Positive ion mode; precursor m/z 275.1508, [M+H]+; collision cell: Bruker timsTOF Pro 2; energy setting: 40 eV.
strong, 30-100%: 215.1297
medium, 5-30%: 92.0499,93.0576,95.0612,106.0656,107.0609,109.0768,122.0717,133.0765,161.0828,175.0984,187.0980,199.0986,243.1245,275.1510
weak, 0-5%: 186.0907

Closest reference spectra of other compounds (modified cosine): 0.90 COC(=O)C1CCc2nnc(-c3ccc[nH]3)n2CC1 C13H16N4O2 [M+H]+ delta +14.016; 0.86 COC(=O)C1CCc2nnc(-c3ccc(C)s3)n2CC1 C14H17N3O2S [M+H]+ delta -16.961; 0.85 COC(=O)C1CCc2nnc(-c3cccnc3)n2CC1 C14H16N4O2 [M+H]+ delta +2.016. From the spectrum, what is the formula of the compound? C14H18N4O2. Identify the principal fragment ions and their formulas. 243.1245 C13H15N4O+, 215.1297 C12H15N4+, 199.0986 C11H11N4+, 187.0980 C10H11N4+, 175.0984 C9H11N4+, 161.0828 C8H9N4+, 122.0717 C6H8N3+, 107.0609 C6H7N2+. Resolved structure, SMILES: c1cc(-c2nnc3n2CCC(C(=O)OC)CC3)n(C)c1.
